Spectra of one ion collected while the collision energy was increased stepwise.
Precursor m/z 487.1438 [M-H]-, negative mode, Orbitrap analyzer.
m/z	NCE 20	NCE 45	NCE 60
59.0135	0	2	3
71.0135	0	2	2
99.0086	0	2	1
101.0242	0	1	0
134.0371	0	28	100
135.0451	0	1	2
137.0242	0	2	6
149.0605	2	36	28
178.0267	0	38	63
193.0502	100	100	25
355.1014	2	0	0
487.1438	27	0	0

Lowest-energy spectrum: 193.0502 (C10H9O4-) on top. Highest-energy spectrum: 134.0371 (C8H6O2-) on top.
FRAGMENTS: 193.0502 C10H9O4-, 178.0267 C9H6O4-, 149.0605 C9H9O2-, 134.0371 C8H6O2-
FORMULA: C21H28O13
CLASS: Organic oxygen compounds > Organooxygen compounds > Carbohydrates and carbohydrate conjugates
SMILES: COc1cc(C=CC(=O)O)ccc1OC1OC(CO)C(O)C(O)C1OC1OCC(O)(CO)C1O
